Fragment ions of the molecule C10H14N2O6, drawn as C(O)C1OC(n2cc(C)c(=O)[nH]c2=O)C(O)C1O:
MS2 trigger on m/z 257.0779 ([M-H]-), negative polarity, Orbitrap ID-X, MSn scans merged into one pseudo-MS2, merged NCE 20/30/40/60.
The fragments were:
• 41.9982 — 100 CNO-
• 96.0453 — 15
• 123.0323 — 4 C6H5NO2-
• 124.0401 — 24 C6H6NO2-
• 125.0353 — 16 C5H5N2O2-
• 167.0457 — 38 C7H7N2O3-
• 257.0769 — 33 C10H13N2O6-
